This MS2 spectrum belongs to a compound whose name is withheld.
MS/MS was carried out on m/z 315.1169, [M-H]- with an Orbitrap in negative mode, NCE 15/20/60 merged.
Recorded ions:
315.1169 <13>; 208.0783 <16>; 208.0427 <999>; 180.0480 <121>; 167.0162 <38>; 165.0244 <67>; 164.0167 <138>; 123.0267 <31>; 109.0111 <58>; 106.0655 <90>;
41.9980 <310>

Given [M-H]-, one obtains M = 315.1169 + 1.0073 = 316.1242 Da.
Candidate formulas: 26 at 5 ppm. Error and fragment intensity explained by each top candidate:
C17H20N2O2S -1.2 ppm, 99%
C8H22FN6O2PS -1.5 ppm, 91%
C14H21FN2O3S -4.8 ppm, 99%
Tie-break: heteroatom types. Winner C17H20N2O2S (-1.2 ppm, RDBE 9); runner-up C14H21FN2O3S needs more element kinds.
Identify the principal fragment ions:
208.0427 C10H10NO2S-, loss of C7H9N
180.0480 C9H10NOS-, loss of C8H9NO
165.0244 C8H7NOS-, loss of C9H12NO
164.0167 C8H6NOS-, loss of C9H13NO
109.0111 C6H5S-, loss of C11H14N2O2
106.0655 C7H8N-, loss of C10H11NO2S
41.9980 CNO-, loss of C16H19NOS; cyanate
The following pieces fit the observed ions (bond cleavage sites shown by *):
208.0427 *C(=O)NCC(O)c1ccc(SC)cc1
180.0480 *NCC(O)c1ccc(SC)cc1
165.0244 *NCC(O)c1ccc(S*)cc1
164.0167 *NCC(O)c1ccc(S*)cc1
Formula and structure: C17H20N2O2S; c1ccc(C)c(NC(=O)NCC(O)c2ccc(SC)cc2)c1
